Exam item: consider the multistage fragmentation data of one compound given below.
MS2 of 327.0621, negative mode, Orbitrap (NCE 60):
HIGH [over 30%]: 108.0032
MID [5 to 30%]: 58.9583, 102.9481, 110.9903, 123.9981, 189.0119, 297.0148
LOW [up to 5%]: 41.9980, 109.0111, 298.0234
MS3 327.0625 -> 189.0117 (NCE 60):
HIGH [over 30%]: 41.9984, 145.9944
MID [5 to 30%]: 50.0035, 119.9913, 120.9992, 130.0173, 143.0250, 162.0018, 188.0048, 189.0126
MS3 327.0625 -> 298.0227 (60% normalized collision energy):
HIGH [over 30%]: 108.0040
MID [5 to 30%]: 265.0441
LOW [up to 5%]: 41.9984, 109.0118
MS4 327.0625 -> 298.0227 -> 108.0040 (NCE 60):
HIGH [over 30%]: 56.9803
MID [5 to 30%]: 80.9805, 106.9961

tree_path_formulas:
C17H15N2OS2- -(C8H10S)-> C9H5N2OS-
C17H15N2OS2- -(C2H5)-> C15H10N2OS2- -(C9H6N2OS)-> C6H4S-
The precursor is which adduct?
[M-H]-
Top-ranked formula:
C17H16N2OS2
Please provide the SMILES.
CCSc1cccc(C(=O)Nc2ccc3nc(C)sc3c2)c1
